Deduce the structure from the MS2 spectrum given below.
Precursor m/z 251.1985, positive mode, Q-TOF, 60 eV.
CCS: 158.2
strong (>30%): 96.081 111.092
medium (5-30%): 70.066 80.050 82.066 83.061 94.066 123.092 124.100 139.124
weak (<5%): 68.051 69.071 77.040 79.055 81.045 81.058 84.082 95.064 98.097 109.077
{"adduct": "[M+H]+", "neutral_mass": "250.1906", "precursor_ion": "C12H23N6+", "fragments": "111.092 C6H11N2+; 96.081 C6H10N+; 82.066 C5H8N+", "diagnostic_ions": "70.066 = pyrrolinium (proline/pyrrolidine immonium)", "formula": "C12H22N6", "rdbe": "5", "groups": "tertiary amine; piperazine; pyrrolidine", "smiles": "CCCn1nnnc1CN1CCN2CCCC2C1"}
